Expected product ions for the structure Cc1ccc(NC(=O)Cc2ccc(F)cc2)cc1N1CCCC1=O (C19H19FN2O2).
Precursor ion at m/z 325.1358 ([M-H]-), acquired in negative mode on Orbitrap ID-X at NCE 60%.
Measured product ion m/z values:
[109.0452,100]|[135.0243,36]|[183.0112,16]|[189.1024,27]
